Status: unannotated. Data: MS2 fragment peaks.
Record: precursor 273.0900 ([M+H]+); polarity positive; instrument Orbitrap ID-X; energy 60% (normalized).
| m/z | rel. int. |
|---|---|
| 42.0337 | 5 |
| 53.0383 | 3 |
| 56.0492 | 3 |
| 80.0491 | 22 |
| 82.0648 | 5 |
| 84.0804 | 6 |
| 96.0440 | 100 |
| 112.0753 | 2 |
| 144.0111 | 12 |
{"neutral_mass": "272.0831", "fragments": "144.0111 C5H6NO2S+; 96.0440 C5H6NO+; 80.0491 C5H6N+", "diagnostic_ions": "84.0804 = tetrahydropyridinium (piperidine type)", "formula": "C11H16N2O4S", "groups": "carboxylic acid, sulfonamide, piperidine", "smiles": "Cn1ccc(S(=O)(=O)N2CCC(C(=O)O)CC2)c1"}
